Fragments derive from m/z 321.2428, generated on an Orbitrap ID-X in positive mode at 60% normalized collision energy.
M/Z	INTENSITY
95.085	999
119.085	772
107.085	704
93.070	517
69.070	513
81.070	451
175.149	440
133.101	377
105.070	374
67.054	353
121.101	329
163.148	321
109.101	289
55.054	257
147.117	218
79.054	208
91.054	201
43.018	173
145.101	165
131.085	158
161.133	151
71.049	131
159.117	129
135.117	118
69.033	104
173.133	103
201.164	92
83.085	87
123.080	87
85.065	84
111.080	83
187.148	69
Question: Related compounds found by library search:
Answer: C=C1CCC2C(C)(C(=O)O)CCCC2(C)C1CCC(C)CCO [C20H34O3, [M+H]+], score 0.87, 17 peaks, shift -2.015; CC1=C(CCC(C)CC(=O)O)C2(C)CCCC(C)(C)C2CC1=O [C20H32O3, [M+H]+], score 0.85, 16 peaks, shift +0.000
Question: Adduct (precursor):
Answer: [M+H]+
Question: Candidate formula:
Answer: C20H32O3
Question: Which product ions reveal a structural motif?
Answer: 69.070 = prenyl cation
Question: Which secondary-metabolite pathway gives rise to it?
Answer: Terpenoids; Diterpenoids
Question: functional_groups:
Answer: carboxylic acid
Question: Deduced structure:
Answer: CC1=CCC2C(C)(C)CCCC2(C)C12CCC(C)(CC(=O)O)O2
Question: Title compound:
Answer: Grindelic acid
Question: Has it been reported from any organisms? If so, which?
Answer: Grindelia hirsutula, Grindelia squarrosa, among others
